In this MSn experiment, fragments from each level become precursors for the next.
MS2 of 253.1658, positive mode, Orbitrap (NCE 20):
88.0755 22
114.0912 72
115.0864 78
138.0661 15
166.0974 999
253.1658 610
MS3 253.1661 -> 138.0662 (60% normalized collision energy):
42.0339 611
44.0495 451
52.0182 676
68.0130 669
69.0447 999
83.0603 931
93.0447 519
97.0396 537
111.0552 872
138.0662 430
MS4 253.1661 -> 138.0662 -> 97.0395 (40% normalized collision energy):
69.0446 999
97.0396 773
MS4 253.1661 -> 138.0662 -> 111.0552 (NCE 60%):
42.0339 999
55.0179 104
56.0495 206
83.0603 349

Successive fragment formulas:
C12H21N4O2+ -(C6H13NO)-> C6H8N3O+ -(C2H3N)-> C4H5N2O+
C12H21N4O2+ -(C6H13NO)-> C6H8N3O+ -(CHN)-> C5H7N2O+
ADDUCT	[M+H]+
FORMULA	C12H20N4O2
SMILES	CCn1ccnc(N2CCN(CCO)CC2)c1=O
